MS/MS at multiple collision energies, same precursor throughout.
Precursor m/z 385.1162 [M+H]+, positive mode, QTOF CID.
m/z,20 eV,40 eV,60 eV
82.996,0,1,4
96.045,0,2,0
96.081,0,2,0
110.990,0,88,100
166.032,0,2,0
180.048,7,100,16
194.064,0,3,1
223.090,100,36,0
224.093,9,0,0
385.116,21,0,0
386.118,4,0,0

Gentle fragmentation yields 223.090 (C11H15N2OS+) as the main ion, while stronger fragmentation makes 110.990 (C5H3OS+) the main ion.
1. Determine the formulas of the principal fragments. 223.090 C11H15N2OS+; 180.048 C9H10NOS+; 110.990 C5H3OS+
2. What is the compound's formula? C19H20N4OS2
3. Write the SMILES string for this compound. O=C(NC1CCN(Cc2nnc(-c3ccccc3)s2)CC1)c1ccsc1
